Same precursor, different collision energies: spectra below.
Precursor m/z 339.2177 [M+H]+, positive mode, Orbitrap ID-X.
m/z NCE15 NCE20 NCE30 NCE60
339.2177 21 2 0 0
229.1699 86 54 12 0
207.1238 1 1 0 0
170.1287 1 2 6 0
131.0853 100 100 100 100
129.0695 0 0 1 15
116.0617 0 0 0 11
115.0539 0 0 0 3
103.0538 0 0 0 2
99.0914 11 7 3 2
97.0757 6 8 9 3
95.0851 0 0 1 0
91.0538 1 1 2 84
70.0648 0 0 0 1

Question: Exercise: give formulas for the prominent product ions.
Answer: 229.1699 C15H21N2+, 131.0853 C10H11+, 129.0695 C10H9+, 116.0617 C9H8+, 99.0914 C5H11N2+, 91.0538 C7H7+
Question: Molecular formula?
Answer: C20H26N4O
Question: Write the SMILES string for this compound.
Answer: CC(=Cc1ccccc1)CN1CCN(C)C(c2nc(C3CC3)no2)C1
